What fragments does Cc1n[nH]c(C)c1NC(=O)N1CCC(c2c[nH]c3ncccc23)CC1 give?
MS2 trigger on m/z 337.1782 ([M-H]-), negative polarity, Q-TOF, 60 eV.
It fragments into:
peaks <- data.frame(x = c(143.0626, 156.0698, 170.0476, 200.1188, 200.1236, 200.1291),
  I = c(100, 21, 2, 43, 10, 11),
  assignment = c("C9H7N2-", "C10H8N2-", NA, NA, NA, NA))
CCS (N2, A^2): 187.1
